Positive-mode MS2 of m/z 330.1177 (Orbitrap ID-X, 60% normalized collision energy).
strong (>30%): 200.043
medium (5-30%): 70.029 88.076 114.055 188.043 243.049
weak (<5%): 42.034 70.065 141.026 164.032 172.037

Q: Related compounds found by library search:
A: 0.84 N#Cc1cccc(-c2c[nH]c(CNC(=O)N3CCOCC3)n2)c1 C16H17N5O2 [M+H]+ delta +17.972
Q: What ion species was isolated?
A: [M+H]+
Q: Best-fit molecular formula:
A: C13H14F3N5O2
Q: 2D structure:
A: C(NC(=O)N1CCOCC1)c1nnc2cc(C(F)(F)F)ccn12
